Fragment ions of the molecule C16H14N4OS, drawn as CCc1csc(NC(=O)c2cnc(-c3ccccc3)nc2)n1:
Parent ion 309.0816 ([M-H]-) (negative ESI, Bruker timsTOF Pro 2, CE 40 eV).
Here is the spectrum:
{"peak_list": [[85.012, 3], [126.026, 6, "C5H6N2S-"], [155.062, 74, "C10H7N2-"], [199.033, 2], [201.049, 8], [223.063, 100], [229.042, 3], [309.081, 2, "C16H13N4OS-"]]}
